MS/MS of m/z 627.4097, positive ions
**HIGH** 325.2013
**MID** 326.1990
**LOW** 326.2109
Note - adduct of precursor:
[2M+Na]+
Give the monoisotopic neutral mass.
302.2107
Identify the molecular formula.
C17H26N4O
MS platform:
Bruker timsTOF Pro 2
Collision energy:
20 eV
CCS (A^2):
277.2
